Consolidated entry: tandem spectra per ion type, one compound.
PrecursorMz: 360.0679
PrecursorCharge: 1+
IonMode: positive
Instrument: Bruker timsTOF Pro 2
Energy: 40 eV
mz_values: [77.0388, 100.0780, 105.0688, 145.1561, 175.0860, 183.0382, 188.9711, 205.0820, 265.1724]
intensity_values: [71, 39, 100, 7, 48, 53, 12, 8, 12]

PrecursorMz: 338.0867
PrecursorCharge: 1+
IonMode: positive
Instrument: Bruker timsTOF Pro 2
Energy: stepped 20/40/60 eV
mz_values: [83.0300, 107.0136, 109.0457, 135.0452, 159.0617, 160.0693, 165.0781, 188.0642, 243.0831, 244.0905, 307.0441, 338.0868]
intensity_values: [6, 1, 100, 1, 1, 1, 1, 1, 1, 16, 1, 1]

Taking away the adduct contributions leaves 337.0787 from 360.0679 as [M+Na]+, 337.0794 from 338.0867 as [M+H]+.
Molecular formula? C16H16FNO4S
What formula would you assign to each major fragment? from the [M+H]+ precursor, 109.0457 C7H6F+
Q: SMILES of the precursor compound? CN(Cc1ccccc1F)S(=O)(=O)c1ccc2c(c1)OCCO2
